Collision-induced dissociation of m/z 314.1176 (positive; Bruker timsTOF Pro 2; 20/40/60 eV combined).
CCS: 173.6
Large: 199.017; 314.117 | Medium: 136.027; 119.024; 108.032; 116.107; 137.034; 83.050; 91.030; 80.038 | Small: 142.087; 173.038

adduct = [M+H]+
formula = C13H19N3O4S
smiles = CN(CC1CCOC1)C(=O)Nc1ccc(S(C)(=O)=O)nc1
